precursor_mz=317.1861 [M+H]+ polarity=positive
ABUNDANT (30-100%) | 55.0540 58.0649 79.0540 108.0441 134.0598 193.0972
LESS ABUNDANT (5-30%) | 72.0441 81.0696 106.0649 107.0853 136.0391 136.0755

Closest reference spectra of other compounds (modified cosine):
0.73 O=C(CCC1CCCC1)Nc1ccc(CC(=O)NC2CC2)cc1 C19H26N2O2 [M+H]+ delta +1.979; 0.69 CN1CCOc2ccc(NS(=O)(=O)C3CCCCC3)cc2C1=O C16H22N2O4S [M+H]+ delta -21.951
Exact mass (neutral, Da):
316.1787
Candidate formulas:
C18H24N2O3 (+0.4 ppm), C8H22F2N8O3 (+1.7 ppm), C11H24N8OS (-1.8 ppm), C13H24F4N2O2 (+4.5 ppm); 14 CHNOPSFCl formulas within 5 ppm
Top-ranked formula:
C18H24N2O3
Formula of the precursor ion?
C18H25N2O3+
Functional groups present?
amide; lactam; benzene ring
Structure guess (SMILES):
CN1CCOc2ccc(NC(=O)CCC3CCCC3)cc2C1=O
Instrument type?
Orbitrap ID-X
Collision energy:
60% (normalized)
